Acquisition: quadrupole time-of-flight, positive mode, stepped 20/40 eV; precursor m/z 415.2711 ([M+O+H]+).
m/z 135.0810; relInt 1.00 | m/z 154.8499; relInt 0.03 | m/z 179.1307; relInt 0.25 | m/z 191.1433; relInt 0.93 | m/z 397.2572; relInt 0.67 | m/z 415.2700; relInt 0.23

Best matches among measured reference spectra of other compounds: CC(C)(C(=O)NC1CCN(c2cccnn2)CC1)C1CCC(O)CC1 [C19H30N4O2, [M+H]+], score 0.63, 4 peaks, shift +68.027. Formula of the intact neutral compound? C23H34N4O2. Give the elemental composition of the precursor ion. C23H35N4O3+. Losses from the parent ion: H2O (water) to 397.2572. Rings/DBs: 9. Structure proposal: CCc1nc(C2CCN(C(=O)C(C)(C)c3ccc(OCC(C)C)cc3)CC2)n[nH]1.
